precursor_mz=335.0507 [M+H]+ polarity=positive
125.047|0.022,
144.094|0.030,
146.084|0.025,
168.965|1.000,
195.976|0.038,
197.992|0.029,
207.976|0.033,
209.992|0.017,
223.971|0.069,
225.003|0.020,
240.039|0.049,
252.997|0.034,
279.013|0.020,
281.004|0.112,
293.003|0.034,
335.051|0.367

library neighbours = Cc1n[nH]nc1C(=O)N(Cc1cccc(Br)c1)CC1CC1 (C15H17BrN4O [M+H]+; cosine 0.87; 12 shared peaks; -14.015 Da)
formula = C14H15BrN4O
smiles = O=C(c1c[nH]nn1)N(Cc1cccc(Br)c1)CC1CC1
instrument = Bruker timsTOF Pro 2
collision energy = 20 eV
ccs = 169.9
